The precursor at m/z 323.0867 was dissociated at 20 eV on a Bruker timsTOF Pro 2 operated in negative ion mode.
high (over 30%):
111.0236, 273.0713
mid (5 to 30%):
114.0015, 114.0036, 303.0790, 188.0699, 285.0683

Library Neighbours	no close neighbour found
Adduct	[M-H]-
Formula	C15H17FN2O3S
Fragments	303.0790 C15H15N2O3S-; 188.0699 C11H10NO2-; 114.0015 C4H4NOS-
Smiles	CCC(Oc1ccccc1F)C(=O)NCc1nc(CO)cs1
